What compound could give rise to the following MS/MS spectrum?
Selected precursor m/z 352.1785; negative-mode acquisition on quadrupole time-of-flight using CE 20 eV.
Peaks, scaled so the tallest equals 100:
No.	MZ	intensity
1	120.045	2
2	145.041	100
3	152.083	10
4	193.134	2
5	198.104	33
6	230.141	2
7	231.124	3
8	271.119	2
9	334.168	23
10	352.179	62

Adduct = [M-H]-
Formula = C19H23N5O2
Smiles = CCC(C)(NC(=O)c1ccccc1)c1noc(-c2cc(C(C)C)[nH]n2)n1
